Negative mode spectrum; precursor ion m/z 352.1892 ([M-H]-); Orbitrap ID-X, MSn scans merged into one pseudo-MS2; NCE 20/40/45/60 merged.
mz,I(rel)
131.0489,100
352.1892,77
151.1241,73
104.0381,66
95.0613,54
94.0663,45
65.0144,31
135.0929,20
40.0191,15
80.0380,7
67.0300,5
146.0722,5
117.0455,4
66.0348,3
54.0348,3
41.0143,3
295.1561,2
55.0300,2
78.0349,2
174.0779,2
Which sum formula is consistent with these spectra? C18H23N7O. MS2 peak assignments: 151.1241 C9H15N2-, 146.0722 C8H8N3-, 135.0929 C8H11N2-, 104.0381 C6H4N2-, 95.0613 C5H7N2-, 94.0663 C6H8N-. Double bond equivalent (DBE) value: 11. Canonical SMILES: CCc1c(C(=O)Nc2cccc(-c3nnnn3C)c2)cnn1C(C)(C)C.
